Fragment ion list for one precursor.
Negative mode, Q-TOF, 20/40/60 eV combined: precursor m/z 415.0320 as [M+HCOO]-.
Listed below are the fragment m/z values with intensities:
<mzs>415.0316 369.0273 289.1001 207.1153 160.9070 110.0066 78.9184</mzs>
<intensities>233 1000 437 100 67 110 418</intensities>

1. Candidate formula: C15H19BrN2O2S
2. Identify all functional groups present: urea; thiophene; aryl bromide
3. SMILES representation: O=C(NCc1ccc(Br)s1)NC1C2CCOC2C12CCC2
